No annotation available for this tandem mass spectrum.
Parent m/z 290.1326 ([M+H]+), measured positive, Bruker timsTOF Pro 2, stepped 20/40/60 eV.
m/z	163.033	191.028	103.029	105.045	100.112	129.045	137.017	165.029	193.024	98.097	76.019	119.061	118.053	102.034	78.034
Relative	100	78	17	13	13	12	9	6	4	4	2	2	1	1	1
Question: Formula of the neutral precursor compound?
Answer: C15H19N3OS
Question: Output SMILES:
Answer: N#Cc1ccnc(SC(C)C(=O)N2CCCCCC2)c1
